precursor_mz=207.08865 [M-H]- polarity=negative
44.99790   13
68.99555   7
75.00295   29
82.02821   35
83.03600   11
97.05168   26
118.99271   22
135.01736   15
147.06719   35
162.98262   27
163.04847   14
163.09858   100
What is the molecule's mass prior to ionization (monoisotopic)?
208.0960
Which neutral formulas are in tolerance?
C9H12N4O2 (-0.5 ppm), C9H20OS2 (+1.8 ppm)
Deduce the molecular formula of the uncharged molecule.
C9H12N4O2
Exercise: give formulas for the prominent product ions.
163.09858 C8H11N4-, 147.06719 C7H7N4-, 97.05168 C3H5N4-, 83.03600 C2H3N4-, 82.02821 C2H2N4-, 44.99790 CHO2-
Identify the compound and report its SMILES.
CC1=C(C(=O)O)C(C)n2ncnc2N1C
MS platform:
Orbitrap ID-X, MSn scans merged into one pseudo-MS2
Energy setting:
NCE 20/30/40/60 merged
